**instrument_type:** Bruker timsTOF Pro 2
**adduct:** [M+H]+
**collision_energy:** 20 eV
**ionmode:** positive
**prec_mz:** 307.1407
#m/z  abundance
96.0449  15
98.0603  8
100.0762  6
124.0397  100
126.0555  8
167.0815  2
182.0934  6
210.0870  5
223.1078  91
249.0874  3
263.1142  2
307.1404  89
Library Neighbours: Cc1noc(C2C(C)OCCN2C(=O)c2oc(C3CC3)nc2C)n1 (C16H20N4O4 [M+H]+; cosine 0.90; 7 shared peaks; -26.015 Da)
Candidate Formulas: C14H24ClFN2S (+0.5 ppm), C14H18N4O4 (+2.0 ppm), C9H19ClN8O2 (+4.8 ppm), C8H20F2N4O6 (-5.4 ppm), C14H21ClF2N2O (+7.8 ppm); 28 CHNOPSFCl formulas within 10 ppm
Formula: C14H18N4O4
Rdbe: 8
Groups: amide; morpholine
Smiles: Cc1noc(C2C(C)OCCN2C(=O)c2oc(C)nc2C)n1
